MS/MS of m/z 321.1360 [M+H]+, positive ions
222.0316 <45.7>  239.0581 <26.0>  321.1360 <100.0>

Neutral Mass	320.1292
Formula	C17H21ClN2O2
Precursor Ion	C17H22ClN2O2+
Smiles	O=C(NC1CCCCC1)c1cc(NC(=O)C2CC2)ccc1Cl
Instrument	Orbitrap ID-X
Collision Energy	NCE 20
